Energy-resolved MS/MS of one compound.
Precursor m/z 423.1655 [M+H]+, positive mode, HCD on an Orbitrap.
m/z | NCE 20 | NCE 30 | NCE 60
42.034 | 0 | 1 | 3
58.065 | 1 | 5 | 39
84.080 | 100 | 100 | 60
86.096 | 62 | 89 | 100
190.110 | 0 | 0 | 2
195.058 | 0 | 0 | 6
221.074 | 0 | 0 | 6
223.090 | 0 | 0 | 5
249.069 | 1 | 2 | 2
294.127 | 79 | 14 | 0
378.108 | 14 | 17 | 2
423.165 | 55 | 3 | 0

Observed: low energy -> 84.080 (C5H10N+) base peak; high energy -> 86.096 (C5H12N+) base peak.
FRAGMENTS	378.108 C18H18F2N3O2S+, 294.127 C14H20N3O2S+, 86.096 C5H12N+, 84.080 C5H10N+, 58.065 C3H8N+
FORMULA	C20H24F2N4O2S
SMILES	CN(C)CCCn1c2c(c(SCC(=O)Nc3ccc(F)cc3F)nc1=O)CCC2
